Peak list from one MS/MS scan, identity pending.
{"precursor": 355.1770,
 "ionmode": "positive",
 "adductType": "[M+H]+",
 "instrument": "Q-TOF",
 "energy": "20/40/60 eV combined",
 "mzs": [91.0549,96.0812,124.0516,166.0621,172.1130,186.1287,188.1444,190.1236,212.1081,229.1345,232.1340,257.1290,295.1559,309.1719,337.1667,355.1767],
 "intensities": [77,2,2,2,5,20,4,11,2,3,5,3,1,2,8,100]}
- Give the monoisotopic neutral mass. 354.1692
- What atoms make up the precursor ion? C19H23N4O3+
- Annotate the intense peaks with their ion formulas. 337.1667 C19H21N4O2+, 190.1236 C12H16NO+, 188.1444 C13H18N+, 186.1287 C13H16N+, 172.1130 C12H14N+, 91.0549 C7H7+
- m/z 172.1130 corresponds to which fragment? C12H14N+
- Mass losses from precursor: H2O (water) to 337.1667
- Any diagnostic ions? 91.0549 = benzyl/tropylium
- What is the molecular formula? C19H22N4O3
- Annotated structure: Cc1ocnc1-c1noc(CC2(O)CCCN(Cc3ccccc3)C2)n1
